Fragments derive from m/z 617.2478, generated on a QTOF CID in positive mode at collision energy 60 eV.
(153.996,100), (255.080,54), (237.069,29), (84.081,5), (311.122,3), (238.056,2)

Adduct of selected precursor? [2M+H]+
Neutral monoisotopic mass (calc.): 308.1195
Formula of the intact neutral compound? C15H20N2O3S
functional_groups: amide; piperidine; thiophene
Report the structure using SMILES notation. NC(=O)c1ccc(C(=O)N2CCCC(OCC3CC3)C2)s1
